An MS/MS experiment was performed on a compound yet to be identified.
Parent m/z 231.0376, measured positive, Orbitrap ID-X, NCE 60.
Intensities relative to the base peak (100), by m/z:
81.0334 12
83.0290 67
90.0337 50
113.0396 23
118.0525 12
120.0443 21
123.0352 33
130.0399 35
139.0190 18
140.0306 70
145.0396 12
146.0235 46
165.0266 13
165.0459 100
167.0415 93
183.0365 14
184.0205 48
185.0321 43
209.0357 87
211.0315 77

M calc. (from [M+H]+): 231.0376 - 1.0073 = 230.0303 Da
Within 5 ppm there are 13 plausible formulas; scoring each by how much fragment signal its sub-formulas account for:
C9H5F3N2O2 0.0 ppm, 86%
C10H9F2O2P -2.2 ppm, 24%
C7H10N4OS2 +3.1 ppm, 14%
C12H7FN2S -4.7 ppm, 19%
C6H6F4N2O3 -4.9 ppm, 17%
Discriminating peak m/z 146.0235: C9H5F3N2O2 explains as C8H4NO2+; C10H9F2O2P has no candidate.
Of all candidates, C9H5F3N2O2 explains the product ions best (0.0 ppm, RDBE 7).
Observed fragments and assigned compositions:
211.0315 C9H5F2N2O2+, loss of hydrogen fluoride (FH)
185.0321 C8H4F3N2+, loss of formic acid (or H2O + CO) (CH2O2)
183.0365 C8H5F2N2O+, loss of CHFO
167.0415 C8H5F2N2+, loss of CHFO2
165.0459 C8H6FN2O+, loss of CF2O
146.0235 C8H4NO2+, loss of CH2F3N
145.0396 C8H5N2O+, loss of CHF3O
Candidate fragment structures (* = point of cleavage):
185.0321 *c1ccc2nc(C(F)(F)F)[nH]c2c1
145.0396 *C(=O)c1ccc2nc(*)[nH]c2c1
The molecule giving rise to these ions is O=C(O)c1ccc2nc(C(F)(F)F)[nH]c2c1 (C9H5F3N2O2).
